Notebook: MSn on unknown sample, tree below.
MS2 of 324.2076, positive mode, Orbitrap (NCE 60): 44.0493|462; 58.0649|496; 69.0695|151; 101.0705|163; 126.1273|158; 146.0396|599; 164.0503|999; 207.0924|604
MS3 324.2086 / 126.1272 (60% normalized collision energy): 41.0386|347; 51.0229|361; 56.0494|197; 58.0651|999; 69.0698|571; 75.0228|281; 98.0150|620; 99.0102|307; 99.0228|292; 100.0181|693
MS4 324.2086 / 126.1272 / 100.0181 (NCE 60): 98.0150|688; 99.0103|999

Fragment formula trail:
C17H27FN3O2+, minus C9H11FN2O2 gives C8H16N+, minus CH14 gives C7H2N+
ADDUCT	[M+H]+
FORMULA	C17H26FN3O2
SMILES	CN(CCNC(=O)NCC(O)c1cccc(F)c1)C1CCCC1
